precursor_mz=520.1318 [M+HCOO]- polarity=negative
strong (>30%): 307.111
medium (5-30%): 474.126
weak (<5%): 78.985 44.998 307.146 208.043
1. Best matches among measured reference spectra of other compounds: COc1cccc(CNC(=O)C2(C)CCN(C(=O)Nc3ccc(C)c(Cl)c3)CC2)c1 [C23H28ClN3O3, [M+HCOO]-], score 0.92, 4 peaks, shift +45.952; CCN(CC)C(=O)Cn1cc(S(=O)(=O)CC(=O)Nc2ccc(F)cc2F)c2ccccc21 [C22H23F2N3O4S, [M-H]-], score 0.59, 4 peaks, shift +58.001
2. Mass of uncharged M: 475.1333
3. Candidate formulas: C23H26ClN3O4S (+0.7 ppm), C13H26F4N3O9P (-1.4 ppm), C16H23ClFN9O3S (+4.0 ppm); 170 CHNOPSFCl formulas within 5 ppm
4. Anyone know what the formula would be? C23H26ClN3O4S
5. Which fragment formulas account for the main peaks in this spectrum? 474.126 C23H25ClN3O4S-, 78.985 CH3O2S-
6. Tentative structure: CCN(CC)C(=O)Cn1cc(S(=O)(=O)CC(=O)NCc2ccccc2Cl)c2ccccc21
7. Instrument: Orbitrap ID-X
8. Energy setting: 20% (normalized)
